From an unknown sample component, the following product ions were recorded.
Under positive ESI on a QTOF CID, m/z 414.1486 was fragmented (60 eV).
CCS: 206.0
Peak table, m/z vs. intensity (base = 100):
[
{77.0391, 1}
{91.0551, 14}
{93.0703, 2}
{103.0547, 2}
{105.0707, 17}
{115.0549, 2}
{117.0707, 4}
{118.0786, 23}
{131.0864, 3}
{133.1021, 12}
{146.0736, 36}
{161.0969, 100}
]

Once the [M+H]+ adduct is accounted for, M = 414.1486 - 1.0073 = 413.1413 Da.
Of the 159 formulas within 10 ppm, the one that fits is C21H23N3O4S (+1.0 ppm, RDBE 12).
Candidate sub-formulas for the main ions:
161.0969 C11H13O+, loss of C10H11N3O3S
133.1021 C10H13+, loss of C11H11N3O4S
131.0864 C10H11+, loss of C11H13N3O4S
118.0786 C9H10+, loss of C12H14N3O4S
117.0707 C9H9+, loss of C12H15N3O4S
91.0551 C7H7+, loss of C14H17N3O4S
Putative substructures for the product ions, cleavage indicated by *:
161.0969 *C(=O)c1ccc(C(C)(C)C)cc1
133.1021 *c1ccc(C(C)(C)C)cc1
131.0864 *c1ccc(C(C)(C)C)cc1
91.0551 *c1ccc(C)cc1
Annotation: Cc1ccc(S(=O)(=O)n2nc(OC(=O)c3ccc(C(C)(C)C)cc3)cc2N)cc1, C21H23N3O4S
